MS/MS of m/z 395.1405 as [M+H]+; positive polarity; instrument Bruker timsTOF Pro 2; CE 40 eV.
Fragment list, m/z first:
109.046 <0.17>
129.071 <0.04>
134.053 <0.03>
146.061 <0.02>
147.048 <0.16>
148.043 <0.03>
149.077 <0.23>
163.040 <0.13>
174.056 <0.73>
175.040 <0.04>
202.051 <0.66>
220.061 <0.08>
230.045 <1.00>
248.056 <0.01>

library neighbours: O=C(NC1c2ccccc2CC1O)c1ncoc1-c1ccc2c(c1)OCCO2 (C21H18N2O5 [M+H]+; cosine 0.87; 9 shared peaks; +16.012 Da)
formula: C22H19FN2O4
fragments: 230.045 C12H8NO4+, 149.077 C10H10F+, 147.048 C9H6FN+, 134.053 C9H7F+, 109.046 C7H6F+
smiles: O=C(NC1CC(c2ccccc2F)C1)c1ncoc1-c1ccc2c(c1)OCCO2
